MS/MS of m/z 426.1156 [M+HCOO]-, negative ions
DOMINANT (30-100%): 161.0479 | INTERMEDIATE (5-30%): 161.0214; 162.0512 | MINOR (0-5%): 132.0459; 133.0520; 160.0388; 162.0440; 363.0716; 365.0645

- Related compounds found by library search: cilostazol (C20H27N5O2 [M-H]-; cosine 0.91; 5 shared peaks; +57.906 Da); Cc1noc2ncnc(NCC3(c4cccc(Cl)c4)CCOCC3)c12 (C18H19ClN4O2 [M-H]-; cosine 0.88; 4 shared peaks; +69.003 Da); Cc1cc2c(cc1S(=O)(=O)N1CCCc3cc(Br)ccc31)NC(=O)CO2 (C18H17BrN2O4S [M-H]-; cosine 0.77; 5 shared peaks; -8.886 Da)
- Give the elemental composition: C19H18F3NO4
- Connectivity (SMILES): O=C1CCc2cc(OCC(O)COc3cccc(C(F)(F)F)c3)ccc2N1
- MS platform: Bruker timsTOF Pro 2
- Collision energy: 40 eV
- CCS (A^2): 194.6
